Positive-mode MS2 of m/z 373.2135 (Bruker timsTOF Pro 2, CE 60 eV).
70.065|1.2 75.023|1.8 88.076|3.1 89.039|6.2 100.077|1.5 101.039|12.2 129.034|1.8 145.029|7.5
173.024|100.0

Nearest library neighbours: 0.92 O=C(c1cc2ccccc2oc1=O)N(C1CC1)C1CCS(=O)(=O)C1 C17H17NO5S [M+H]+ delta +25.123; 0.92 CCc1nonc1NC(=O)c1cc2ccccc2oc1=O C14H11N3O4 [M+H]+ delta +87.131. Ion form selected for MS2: [M+H]+. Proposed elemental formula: C21H28N2O4. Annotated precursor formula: C21H29N2O4+. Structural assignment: CCC(CC)C(CNC(=O)c1cc2ccccc2oc1=O)N1CCOCC1.
